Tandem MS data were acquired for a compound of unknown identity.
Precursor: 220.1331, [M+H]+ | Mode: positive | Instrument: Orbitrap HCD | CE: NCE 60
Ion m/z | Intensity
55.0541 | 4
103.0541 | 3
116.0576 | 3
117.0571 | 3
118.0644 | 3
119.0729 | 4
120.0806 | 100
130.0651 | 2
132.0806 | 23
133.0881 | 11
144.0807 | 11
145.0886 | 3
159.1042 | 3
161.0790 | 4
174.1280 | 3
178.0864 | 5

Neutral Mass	219.1259
Formula	C13H17NO2
Rdbe	6
Class	Phenylpropanoids and polyketides / Phenylpropanoic acids
Groups	carboxylic acid, aniline nitrogen, benzene ring
Smiles	C=C(C)CNc1ccc(C(C)C(=O)O)cc1
Name	alminoprofen
